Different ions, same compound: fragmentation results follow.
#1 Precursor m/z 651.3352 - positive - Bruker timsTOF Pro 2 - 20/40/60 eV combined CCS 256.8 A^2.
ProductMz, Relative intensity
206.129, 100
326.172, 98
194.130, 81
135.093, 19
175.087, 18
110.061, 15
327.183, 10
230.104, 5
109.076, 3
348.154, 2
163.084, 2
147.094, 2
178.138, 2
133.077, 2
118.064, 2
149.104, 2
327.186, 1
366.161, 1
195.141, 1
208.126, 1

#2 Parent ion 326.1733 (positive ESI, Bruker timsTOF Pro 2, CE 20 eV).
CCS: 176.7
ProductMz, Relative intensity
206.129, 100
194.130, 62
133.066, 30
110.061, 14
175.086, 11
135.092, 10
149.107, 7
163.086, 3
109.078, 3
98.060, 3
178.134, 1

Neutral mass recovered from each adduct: 325.1640 from 651.3352 as [2M+H]+, 325.1660 from 326.1733 as [M+H]+.
1. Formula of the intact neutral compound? C16H19N7O
2. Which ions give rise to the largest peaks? from the [2M+H]+ precursor, 326.172 C16H20N7O+; 206.129 C11H16N3O+; 194.130 C10H16N3O+; 175.087 C10H11N2O+; 135.093 C8H11N2+
3. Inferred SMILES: C1C(=O)N(C)C(c2cnn(C)c2C)C1CNc1nccnc1C#N
